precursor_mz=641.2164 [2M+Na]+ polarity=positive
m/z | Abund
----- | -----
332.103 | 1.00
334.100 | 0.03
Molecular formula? C16H20ClNO3
Instrument: Bruker timsTOF Pro 2
CE: 40 eV
CCS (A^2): 262.2
